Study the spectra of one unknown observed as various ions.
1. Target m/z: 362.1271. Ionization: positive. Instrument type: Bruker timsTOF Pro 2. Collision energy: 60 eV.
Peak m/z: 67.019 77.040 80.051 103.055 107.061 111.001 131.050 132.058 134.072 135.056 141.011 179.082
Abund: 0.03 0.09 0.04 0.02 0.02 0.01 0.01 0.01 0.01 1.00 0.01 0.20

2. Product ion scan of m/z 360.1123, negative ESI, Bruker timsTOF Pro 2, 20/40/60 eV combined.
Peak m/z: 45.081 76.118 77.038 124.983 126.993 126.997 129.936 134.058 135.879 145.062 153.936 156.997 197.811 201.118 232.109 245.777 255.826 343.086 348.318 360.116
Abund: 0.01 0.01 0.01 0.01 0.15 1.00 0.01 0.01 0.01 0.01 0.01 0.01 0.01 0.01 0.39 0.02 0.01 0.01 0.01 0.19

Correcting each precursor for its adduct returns 361.1198 from 362.1271 as [M+H]+; 361.1196 from 360.1123 as [M-H]-.
{"formula": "C18H20ClN3O3", "fragments": "from the [M+H]+ precursor, 179.082 C9H11N2O2+; 135.056 C7H7N2O+; 77.040 C6H5+", "smiles": "CC1Cc2c(C(=O)N3CC(Oc4ccccc4Cl)C3)n[nH]c2C(C)O1", "name": "rac-3-(2-chlorophenoxy)-1-[(5R,7S)-5,7-dimethyl-1H,4H,5H,7H-pyrano[3,4-c]pyrazole-3-carbonyl]azetidine"}
